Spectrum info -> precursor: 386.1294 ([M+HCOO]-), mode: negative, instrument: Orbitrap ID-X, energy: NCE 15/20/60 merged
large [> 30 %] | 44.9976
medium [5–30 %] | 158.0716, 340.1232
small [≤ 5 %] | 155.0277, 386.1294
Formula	C17H19N5OS
Neutral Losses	CH2O2 (formic acid from the adduct) to 340.1232
Smiles	Cc1cc(-c2cccnc2)nn1CCNC(=O)NCc1cccs1
